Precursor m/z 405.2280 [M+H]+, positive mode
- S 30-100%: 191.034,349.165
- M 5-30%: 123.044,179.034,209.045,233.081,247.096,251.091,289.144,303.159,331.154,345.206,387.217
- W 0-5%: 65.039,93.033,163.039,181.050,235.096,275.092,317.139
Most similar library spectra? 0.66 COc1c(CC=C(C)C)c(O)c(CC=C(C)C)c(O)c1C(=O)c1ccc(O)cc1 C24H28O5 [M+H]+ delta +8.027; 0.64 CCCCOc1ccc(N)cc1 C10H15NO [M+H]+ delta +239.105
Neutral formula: C23H32O6
Assigned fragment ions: 387.217 C23H31O5+; 349.165 C19H25O6+; 345.206 C21H29O4+; 331.154 C19H23O5+; 289.144 C17H21O4+; 251.091 C13H15O5+; 247.096 C14H15O4+; 233.081 C13H13O4+
Can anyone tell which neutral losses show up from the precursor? H2O (water) to 387.217, C4H8 (butene) to 349.165, C2H4O2 (acetic acid) to 345.206
Suggested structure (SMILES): CCCC(CC(=O)O)c1c(OC)c(CC=C(C)C)c(O)c2c1OC(C)C(C)C2=O
Instrument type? Orbitrap ID-X, MSn scans merged into one pseudo-MS2
Energy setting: merged NCE 15/20/40/60
